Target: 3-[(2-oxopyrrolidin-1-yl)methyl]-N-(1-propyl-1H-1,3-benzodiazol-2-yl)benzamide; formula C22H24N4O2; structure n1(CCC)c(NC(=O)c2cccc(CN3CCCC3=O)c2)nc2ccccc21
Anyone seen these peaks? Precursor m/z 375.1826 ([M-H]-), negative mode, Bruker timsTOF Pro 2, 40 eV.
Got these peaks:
strong (>30%): 158.036 333.136 375.182
medium (5-30%): 131.049 171.046 200.086 291.132
weak (<5%): 144.058 214.098 291.148 342.153
Ion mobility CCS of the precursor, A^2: 200.0
